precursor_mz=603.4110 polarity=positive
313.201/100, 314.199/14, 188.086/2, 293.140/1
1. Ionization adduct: [2M+Na]+
2. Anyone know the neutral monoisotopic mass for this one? 290.2107
3. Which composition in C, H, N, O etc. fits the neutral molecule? C16H26N4O
4. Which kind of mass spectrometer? Bruker timsTOF Pro 2
5. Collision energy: 40 eV
6. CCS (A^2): 246.0
